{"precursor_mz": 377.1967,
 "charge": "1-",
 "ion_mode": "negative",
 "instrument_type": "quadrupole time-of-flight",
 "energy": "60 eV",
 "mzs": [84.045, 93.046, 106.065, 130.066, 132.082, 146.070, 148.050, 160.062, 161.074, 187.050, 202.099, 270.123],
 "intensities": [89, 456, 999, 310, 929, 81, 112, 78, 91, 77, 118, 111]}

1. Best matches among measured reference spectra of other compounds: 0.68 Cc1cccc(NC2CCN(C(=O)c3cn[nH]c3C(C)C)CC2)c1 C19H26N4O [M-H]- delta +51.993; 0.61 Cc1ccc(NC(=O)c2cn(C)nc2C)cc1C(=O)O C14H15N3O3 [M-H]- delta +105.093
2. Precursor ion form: [M-H]-
3. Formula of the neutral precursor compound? C22H26N4O2
4. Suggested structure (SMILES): Cc1cccc(NC2CCN(C(=O)c3ccnc(NC(=O)C4CC4)c3)CC2)c1
